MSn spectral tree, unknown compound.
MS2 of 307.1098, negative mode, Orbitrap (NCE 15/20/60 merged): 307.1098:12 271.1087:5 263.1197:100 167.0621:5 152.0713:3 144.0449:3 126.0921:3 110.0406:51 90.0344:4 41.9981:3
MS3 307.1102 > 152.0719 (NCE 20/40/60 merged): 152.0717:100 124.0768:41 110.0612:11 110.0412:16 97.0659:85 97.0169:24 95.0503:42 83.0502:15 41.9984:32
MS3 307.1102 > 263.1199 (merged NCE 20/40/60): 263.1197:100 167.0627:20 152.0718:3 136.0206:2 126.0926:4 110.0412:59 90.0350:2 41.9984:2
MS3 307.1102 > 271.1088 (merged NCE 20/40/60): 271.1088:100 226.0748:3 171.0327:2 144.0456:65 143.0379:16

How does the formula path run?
C15H16FN2O4- -(C7H6FNO2)-> C8H10NO2-
C15H16FN2O4- -(CO2)-> C14H16FN2O2-
C15H16FN2O4- -(FHO)-> C15H15N2O3-
1. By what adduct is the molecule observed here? [M-H]-
2. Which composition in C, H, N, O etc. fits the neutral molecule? C15H17FN2O4
3. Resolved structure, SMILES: O=C(CN1CCCCCC1=O)Nc1ccc(F)c(C(=O)O)c1
